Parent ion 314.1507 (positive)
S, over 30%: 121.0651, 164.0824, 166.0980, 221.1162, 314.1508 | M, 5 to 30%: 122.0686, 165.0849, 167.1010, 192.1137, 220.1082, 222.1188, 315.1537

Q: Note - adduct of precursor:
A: [M+H]+
Q: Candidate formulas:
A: C14H20FN3O4 (-1.2 ppm), C8H21FN7O3P (+2.1 ppm), C17H19N3O3 (+2.5 ppm), C16H24ClNO3 (-3.3 ppm), C9H24ClN7OS (-5.5 ppm); 34 CHNOPSFCl formulas within 10 ppm
Q: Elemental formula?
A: C17H19N3O3
Q: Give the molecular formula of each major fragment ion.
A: 166.0980 C8H12N3O+, 164.0824 C8H10N3O+, 121.0651 C8H9O+
Q: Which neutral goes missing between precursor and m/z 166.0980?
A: C9H8O2
Q: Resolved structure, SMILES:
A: CC(Oc1ccccc1)C(=O)N1CCc2c(ncn(C)c2=O)C1
Q: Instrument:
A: Bruker timsTOF Pro 2
Q: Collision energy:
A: 20 eV
Q: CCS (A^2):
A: 175.6
